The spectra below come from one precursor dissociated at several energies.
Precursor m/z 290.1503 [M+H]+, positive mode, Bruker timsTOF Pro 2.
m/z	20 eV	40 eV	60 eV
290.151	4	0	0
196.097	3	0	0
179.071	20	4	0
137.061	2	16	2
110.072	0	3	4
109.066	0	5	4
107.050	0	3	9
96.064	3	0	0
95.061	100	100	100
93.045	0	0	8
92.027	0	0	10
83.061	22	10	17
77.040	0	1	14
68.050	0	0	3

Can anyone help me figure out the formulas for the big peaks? 179.071 C10H11O3+, 137.061 C8H9O2+, 95.061 C5H7N2+, 83.061 C4H7N2+, 77.040 C6H5+. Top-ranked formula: C15H19N3O3. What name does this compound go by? 3-(4-methoxyphenoxy)-N-[(3-methyl-1H-pyrazol-4-yl)methyl]propanamide. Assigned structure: COc1ccc(OCCC(=O)NCc2c[nH]nc2C)cc1.
